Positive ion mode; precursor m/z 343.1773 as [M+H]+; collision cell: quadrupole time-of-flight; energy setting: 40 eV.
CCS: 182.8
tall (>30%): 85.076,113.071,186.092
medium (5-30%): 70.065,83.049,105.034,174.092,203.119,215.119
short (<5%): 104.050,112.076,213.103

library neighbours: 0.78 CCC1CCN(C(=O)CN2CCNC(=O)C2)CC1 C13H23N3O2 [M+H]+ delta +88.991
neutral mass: 342.1692
candidate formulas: C18H22N4O3 (+2.4 ppm), C14H26F3N2O2P (+4.7 ppm), C17H26O7 (+6.3 ppm), C18H25ClF2N2 (+7.6 ppm), C16H32Cl2O3 (-8.3 ppm); 46 CHNOPSFCl formulas within 10 ppm
formula: C18H22N4O3
precursor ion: C18H23N4O3+
fragments: 186.092 C12H12NO+, 113.071 C5H9N2O+, 85.076 C4H9N2+
smiles: Cc1oc(-c2ccccc2)nc1CCNC(=O)CN1CCNC(=O)C1
